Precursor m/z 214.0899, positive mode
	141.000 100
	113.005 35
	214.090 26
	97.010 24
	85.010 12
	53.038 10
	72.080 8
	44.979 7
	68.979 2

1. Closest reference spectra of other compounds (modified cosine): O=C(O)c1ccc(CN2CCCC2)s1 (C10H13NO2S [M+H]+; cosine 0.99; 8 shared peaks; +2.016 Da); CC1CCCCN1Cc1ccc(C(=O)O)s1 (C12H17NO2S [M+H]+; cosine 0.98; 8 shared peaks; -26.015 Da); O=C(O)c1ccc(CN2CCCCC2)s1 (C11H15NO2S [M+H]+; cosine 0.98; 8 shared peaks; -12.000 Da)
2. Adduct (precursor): [M+H]+
3. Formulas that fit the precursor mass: C8H9F2N5 (+0.1 ppm), C10H15NO2S (+1.3 ppm), C7H16FNO3S (-4.1 ppm)
4. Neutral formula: C10H15NO2S
5. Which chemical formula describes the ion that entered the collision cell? C10H16NO2S+
6. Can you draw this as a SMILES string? CCN(CC)Cc1ccc(C(=O)O)s1
7. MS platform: Orbitrap ID-X
8. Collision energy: merged NCE 15/20/30/60
